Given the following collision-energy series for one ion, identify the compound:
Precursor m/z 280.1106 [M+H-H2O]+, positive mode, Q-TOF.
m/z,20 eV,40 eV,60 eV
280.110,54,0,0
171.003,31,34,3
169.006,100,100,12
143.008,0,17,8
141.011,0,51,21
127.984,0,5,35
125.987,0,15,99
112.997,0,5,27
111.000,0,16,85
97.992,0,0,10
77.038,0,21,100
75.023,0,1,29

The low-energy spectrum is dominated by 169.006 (C8H6ClO2+), the high-energy spectrum by 77.038 (C6H5+).
fragments	169.006 C8H6ClO2+, 141.011 C7H6ClO+, 125.987 C6H3ClO+, 111.000 C6H4Cl+, 77.038 C6H5+, 75.023 C6H3+
formula	C15H20ClNO3
smiles	COc1cc(C(=O)N2CCCC2C(C)(C)O)ccc1Cl
